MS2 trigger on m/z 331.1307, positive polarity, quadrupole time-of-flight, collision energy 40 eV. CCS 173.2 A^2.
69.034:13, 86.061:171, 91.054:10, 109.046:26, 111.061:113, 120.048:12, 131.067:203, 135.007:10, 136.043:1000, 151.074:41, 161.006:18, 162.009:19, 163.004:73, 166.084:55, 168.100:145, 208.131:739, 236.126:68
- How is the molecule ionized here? [M+H]+
- Neutral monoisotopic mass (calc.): 330.1225
- Give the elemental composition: C12H21F3N2O3S
- Identify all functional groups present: amide; sulfonamide; trifluoromethyl
- Translate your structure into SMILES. CC(C)(NS(C)(=O)=O)C(=O)NC1CCC(C(F)(F)F)CC1
- Library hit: 2-methanesulfonamido-2-methyl-N-[4-(trifluoromethyl)cyclohexyl]propanamide
